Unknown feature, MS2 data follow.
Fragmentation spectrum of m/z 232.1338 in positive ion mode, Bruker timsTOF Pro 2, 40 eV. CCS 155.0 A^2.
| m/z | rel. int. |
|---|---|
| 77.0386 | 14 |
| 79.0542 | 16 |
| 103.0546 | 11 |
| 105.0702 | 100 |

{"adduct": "[M+H-H2O]+", "neutral_mass": "249.1365", "fragments": "105.0702 C8H9+, 103.0546 C8H7+, 79.0542 C6H7+, 77.0386 C6H5+", "diagnostic_ions": "77.0386 = phenyl", "formula": "C14H19NO3", "rdbe": "6", "smiles": "CCCC(NC(=O)Cc1cccc(C)c1)C(=O)O"}
